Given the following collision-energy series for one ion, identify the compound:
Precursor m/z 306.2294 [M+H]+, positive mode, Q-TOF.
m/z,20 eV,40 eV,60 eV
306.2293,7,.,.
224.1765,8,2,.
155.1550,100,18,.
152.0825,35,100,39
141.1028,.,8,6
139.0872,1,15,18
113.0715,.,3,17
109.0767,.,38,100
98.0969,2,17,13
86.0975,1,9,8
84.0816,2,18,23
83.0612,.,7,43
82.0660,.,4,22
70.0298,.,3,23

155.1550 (C9H19N2+) rules the low-energy spectrum, and 109.0767 (C6H9N2+) rules the high-energy one.
Major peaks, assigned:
155.1550 C9H19N2+; 152.0825 C7H10N3O+; 139.0872 C7H11N2O+; 113.0715 C5H9N2O+; 109.0767 C6H9N2+; 98.0969 C6H12N+; 84.0816 C5H10N+; 83.0612 C4H7N2+
Neutral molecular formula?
C16H27N5O
2D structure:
Cc1cnn(CCNC(=O)N2CCN(C3CC3)CC(C)C2)c1
